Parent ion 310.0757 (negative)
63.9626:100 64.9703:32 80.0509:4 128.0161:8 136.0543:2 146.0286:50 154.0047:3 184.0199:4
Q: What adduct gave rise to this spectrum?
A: [M-H]-
Q: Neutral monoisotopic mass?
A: 311.0827
Q: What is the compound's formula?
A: C14H17NO5S
Q: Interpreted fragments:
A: 146.0286 C5H8NO2S-; 128.0161 C5H6NOS-; 80.0509 C5H6N-; 64.9703 HO2S-; 63.9626 O2S-
Q: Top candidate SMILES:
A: S(=O)(=O)(NC1C=CCC1)c1cc(COC)cc(C(=O)O)c1
Q: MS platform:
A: Bruker timsTOF Pro 2
Q: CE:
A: 60 eV
Q: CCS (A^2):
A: 176.5
